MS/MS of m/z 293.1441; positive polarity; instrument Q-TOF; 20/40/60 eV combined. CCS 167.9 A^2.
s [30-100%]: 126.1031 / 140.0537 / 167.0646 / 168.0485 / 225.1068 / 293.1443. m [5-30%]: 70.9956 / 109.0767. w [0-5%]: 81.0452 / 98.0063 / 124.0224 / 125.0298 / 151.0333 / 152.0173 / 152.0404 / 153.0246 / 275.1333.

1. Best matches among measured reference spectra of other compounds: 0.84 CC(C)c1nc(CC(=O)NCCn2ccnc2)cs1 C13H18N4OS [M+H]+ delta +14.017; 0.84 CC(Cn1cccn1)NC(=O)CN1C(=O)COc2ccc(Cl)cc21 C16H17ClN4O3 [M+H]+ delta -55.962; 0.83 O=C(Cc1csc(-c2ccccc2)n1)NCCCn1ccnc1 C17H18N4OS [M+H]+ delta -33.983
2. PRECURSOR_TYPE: [M+H]+
3. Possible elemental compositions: C14H20N4OS (+3.6 ppm), C10H20N4O6 (-5.0 ppm), C12H22FN2O3P (+5.5 ppm), C16H21ClN2O (+8.8 ppm); 24 CHNOPSFCl formulas within 10 ppm
4. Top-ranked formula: C14H20N4OS
5. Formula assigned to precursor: C14H21N4OS+
6. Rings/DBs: 7
7. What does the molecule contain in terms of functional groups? amide, pyrazole, thiazole
8. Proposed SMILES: CC(Cn1cccn1)NC(=O)Cc1csc(C(C)C)n1
